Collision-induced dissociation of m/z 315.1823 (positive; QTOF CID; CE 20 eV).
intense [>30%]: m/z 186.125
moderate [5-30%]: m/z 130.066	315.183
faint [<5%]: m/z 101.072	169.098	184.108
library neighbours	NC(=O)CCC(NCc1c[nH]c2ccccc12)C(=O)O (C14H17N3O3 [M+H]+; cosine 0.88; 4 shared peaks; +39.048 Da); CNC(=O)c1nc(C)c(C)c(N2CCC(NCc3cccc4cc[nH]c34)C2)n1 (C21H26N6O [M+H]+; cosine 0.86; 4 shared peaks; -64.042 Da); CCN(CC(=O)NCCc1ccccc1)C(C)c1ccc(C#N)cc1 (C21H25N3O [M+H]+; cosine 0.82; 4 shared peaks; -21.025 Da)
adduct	[M+H]+
candidate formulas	C12H25F3N4S (-0.6 ppm), C17H22N4O2 (+2.4 ppm), C9H26N6O4S (+4.5 ppm), C14H26N4O2S (-8.4 ppm); 28 CHNOPSFCl formulas within 10 ppm
formula	C17H22N4O2
precursor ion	C17H23N4O2+
groups	amide, lactam, tertiary amine, nitrile, benzene ring, piperazine
smiles	CCN(CC(=O)N1CCNC(=O)C1)C(C)c1ccc(C#N)cc1
name	4-(1-{ethyl[2-oxo-2-(3-oxopiperazin-1-yl)ethyl]amino}ethyl)benzonitrile
